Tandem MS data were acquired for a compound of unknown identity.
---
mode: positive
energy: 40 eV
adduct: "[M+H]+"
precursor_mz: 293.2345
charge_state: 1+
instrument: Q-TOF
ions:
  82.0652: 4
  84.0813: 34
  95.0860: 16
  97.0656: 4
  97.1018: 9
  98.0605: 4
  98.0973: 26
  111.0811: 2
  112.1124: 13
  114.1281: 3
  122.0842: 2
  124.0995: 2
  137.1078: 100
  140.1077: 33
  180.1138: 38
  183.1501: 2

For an [M+H]+ ion, the uncharged species has mass 293.2345 - 1.0073 = 292.2272 Da.
Filtering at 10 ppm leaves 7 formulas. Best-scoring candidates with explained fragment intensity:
C13H29FN4O2 -0.8 ppm, 20%
C14H33N2O2P -2.5 ppm, 20%
C16H28N4O +3.1 ppm, 90%
C9H25FN10 +8.4 ppm, 29%
C13H32N4OS -8.4 ppm, 20%
m/z 140.1077 fits C8H14NO+ from C16H28N4O but has no sub-formula in C9H25FN10.
Assigned: C16H28N4O; ppm error +3.1; rings + double bonds 5.
My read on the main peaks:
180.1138 C9H14N3O+, loss of C7H15N
140.1077 C8H14NO+, loss of C8H15N3
137.1078 C8H13N2+, loss of C8H16N2O
112.1124 C7H14N+, loss of C9H15N3O
98.0973 C6H12N+, loss of C10H17N3O
98.0605 C5H8NO+, loss of C11H21N3
97.1018 C7H13+, loss of C9H16N4O
95.0860 C7H11+, loss of C9H18N4O
84.0813 C5H10N+, loss of C11H19N3O
Putative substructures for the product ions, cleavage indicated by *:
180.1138 *C(=O)NCCc1c(C)nn(C)c1C
140.1077 *C(=O)N1CCCC1C(C)C
137.1078 *CCc1c(C)nn(C)c1C
112.1124 *N1CCCC1C(C)C
Identity: 2-(propan-2-yl)-N-[2-(1,3,5-trimethyl-1H-pyrazol-4-yl)ethyl]pyrrolidine-1-carboxamide, C16H28N4O, structure Cc1nn(C)c(C)c1CCNC(=O)N1CCCC1C(C)C.
